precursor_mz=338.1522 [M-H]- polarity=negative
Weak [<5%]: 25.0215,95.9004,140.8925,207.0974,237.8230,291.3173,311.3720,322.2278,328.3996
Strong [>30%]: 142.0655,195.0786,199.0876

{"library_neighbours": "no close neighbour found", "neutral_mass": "339.1583", "formula": "C19H21N3O3", "smiles": "CCN1CC(C(=O)NCC(=O)Nc2cccc3ccccc23)CC1=O", "instrument": "Bruker timsTOF Pro 2", "collision_energy": "40 eV", "ccs": "204.0"}
